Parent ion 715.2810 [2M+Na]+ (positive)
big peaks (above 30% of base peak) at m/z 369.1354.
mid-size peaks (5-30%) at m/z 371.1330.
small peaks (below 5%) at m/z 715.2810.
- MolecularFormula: C19H23ClN2O2
- MS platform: Bruker timsTOF Pro 2
- CE: 20/40/60 eV combined
- CCS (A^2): 250.8
